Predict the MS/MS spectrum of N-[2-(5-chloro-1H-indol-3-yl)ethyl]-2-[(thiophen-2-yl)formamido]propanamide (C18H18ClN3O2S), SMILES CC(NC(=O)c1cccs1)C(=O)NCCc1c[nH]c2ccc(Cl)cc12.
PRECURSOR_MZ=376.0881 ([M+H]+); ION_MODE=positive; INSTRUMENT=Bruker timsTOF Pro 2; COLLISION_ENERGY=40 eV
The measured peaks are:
178.0424:999[C10H9ClN+] 154.0329:160[C7H8NOS+] 143.0740:142[C10H9N+] 110.9907:846[C5H3OS+]
